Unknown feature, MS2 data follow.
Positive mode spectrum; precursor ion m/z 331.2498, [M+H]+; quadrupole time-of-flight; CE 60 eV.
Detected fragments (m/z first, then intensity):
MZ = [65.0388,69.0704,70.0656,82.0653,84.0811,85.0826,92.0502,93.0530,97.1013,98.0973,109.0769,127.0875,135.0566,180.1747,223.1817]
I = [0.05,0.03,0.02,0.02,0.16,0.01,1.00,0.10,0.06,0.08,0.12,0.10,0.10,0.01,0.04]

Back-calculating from [M+H]+, 331.2498 - 1.0073 yields a neutral mass of 330.2425 Da.
Note: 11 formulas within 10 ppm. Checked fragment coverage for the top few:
C19H30N4O +1.7 ppm, 93%
C16H31FN4O2 -1.8 ppm, 36%
C17H35N2O2P -3.3 ppm, 36%
C12H27FN10 +6.4 ppm, 83%
Alternative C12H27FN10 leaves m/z 135.0566 unexplained; C19H30N4O annotates it as C7H7N2O+.
Fragments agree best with C19H30N4O, which has 7 rings plus double bonds and a +1.7 ppm error.
Major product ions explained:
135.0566 C7H7N2O+, loss of C12H24N2
127.0875 C6H11N2O+, loss of C13H20N2
109.0769 C6H9N2+, loss of C13H22N2O
92.0502 C6H6N+, loss of C13H25N3O
84.0811 C5H10N+, loss of C14H21N3O; tetrahydropyridinium (piperidine type)
Structural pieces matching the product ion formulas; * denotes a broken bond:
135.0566 *C(=O)NCc1ccccn1
127.0875 *C(=O)NC1CCN(*)CC1
109.0769 *NCc1ccccn1
92.0502 *Cc1ccccn1
Assigned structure C1CCCC(CN2CCC(NC(=O)NCc3ccccn3)CC2)C1; molecular formula C19H30N4O.
